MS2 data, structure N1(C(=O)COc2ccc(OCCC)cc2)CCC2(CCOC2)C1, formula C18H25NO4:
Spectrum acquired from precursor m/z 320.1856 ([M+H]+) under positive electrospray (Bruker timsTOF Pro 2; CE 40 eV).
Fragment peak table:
strong (>30%): 82.065 [C5H8N+] 95.049 [C6H7O+] 110.037 [C6H6O2+] 123.045 [C7H7O2+] 126.092 [C7H12NO+] 128.108 [C7H14NO+] 140.108 [C8H14NO+] 141.079 [C7H11NO2+]
medium (5-30%): 109.029 [C6H5O2+] 139.100 [C8H13NO+] 151.040 [C8H7O3+] 165.092 [C10H13O2+]
